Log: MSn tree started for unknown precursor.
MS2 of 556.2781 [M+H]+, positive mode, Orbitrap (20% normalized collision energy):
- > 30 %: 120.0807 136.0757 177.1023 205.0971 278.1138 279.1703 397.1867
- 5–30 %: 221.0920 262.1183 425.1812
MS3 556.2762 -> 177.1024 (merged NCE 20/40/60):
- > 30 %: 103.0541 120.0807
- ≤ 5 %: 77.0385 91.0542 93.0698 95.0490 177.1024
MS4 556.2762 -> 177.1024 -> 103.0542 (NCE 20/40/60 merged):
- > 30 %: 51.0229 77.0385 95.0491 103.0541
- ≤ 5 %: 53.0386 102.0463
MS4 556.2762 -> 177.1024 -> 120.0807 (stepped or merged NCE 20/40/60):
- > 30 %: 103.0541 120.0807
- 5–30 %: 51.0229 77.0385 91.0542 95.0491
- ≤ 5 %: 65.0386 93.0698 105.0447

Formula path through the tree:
C28H38N5O7+ -(C18H25N3O6)-> C10H13N2O+ -(C2H6N2O)-> C8H7+
C28H38N5O7+ -(C18H25N3O6)-> C10H13N2O+ -(C2H3NO)-> C8H10N+
Empirical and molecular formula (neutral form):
C28H37N5O7
State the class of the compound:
Organic acids and derivatives > Carboxylic acids and derivatives > Amino acids, peptides, and analogues
Biosynthetic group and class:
Amino acids and Peptides > Small peptides > Tripeptides
Annotation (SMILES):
CC(C)CC(NC(=O)C(Cc1ccccc1)NC(=O)CNC(=O)CNC(=O)C(N)Cc1ccc(O)cc1)C(=O)O
Known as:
Leu-enkephalin
